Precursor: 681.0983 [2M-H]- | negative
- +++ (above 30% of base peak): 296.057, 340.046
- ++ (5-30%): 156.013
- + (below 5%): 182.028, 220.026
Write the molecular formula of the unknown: C15H13F2NO4S. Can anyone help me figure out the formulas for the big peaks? 340.046 C15H12F2NO4S-, 182.028 C8H8NO2S-, 156.013 C6H6NO2S-. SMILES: CC(NS(=O)(=O)c1cccc(C(=O)O)c1)c1cc(F)ccc1F. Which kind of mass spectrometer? Bruker timsTOF Pro 2. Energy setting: 40 eV. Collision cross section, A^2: 234.3.
